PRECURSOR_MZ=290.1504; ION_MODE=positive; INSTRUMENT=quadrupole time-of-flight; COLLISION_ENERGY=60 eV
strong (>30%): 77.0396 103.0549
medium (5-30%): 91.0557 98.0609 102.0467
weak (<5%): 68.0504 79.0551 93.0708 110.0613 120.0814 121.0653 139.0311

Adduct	[M+H]+
Formula	C15H19N3O3
Precursor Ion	C15H20N3O3+
Fragments	103.0549 C8H7+, 102.0467 C8H6+, 98.0609 C5H8NO+, 91.0557 C7H7+, 77.0396 C6H5+
Diagnostic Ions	91.0557 = benzyl/tropylium; 77.0396 = phenyl
Rdbe	8
Smiles	Cc1noc(C)c1CNC(=O)NC(CO)c1ccccc1
